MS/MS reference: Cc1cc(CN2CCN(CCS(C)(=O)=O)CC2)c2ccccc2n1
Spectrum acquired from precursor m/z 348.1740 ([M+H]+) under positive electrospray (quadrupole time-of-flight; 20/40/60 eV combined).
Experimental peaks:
98.0847:17 125.1076:3 126.1160:3 128.0503:3 143.0737:5 144.0814:100 157.0898:5 158.0971:6 170.0974:6 197.1081:3 205.1012:22 348.1744:84
